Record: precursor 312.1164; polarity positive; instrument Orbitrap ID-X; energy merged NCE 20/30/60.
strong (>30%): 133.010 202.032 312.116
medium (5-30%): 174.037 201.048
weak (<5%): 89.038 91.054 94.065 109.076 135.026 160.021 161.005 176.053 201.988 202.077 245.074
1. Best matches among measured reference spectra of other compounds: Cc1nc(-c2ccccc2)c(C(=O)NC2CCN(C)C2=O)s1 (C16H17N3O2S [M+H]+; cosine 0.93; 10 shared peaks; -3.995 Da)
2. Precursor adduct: [M+H]+
3. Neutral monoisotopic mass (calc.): 311.1092
4. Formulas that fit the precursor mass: C17H17N3OS (-0.4 ppm), C15H19FNO3P (+1.5 ppm), C6H17ClF3N7O2 (+2.2 ppm), C10H14FN9S (+4.6 ppm), C12H12F3N7 (-4.8 ppm); 18 CHNOPSFCl formulas within 5 ppm
5. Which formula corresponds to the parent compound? C17H17N3OS
6. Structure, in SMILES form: Cc1nc(-c2ccccc2)c(C(=O)NCCn2cccc2)s1
